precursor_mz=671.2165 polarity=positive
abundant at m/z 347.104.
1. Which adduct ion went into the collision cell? [2M+Na]+
2. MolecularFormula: C15H20N2O4S
3. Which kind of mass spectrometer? Bruker timsTOF Pro 2
4. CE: 20 eV
5. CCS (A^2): 256.7
